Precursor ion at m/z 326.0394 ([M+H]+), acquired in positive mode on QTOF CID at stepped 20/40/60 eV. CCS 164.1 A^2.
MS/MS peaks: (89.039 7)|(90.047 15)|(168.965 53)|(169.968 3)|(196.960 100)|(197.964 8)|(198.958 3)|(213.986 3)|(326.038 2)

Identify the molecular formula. C14H16BrNO3
Which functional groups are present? carboxylic acid; amide; benzene ring; aryl bromide
Candidate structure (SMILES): Cc1c(Br)cccc1C(=O)NC(C)(C(=O)O)C1CC1
